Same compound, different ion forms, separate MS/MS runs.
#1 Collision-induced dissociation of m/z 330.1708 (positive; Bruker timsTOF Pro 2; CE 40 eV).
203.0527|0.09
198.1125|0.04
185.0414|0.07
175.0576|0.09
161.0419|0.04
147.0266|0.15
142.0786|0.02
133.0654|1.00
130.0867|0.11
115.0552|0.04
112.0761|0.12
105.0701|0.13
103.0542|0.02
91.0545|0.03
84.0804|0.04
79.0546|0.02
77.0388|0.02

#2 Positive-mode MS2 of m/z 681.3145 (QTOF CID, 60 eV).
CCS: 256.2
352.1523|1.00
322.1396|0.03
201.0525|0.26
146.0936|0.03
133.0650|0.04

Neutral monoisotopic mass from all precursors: 329.1635 from 330.1708 as [M+H]+; 329.1626 from 681.3145 as [2M+Na]+.
Q: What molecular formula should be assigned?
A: C19H23NO4
Q: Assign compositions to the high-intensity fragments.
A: from the [M+H]+ precursor, 133.0654 C9H9O+, 130.0867 C6H12NO2+, 115.0552 C9H7+, 112.0761 C6H10NO+, 105.0701 C8H9+
Q: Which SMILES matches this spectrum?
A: c12ccccc1C(C(=O)N1C(C(=O)O)CC3CCCCC31)OCC2
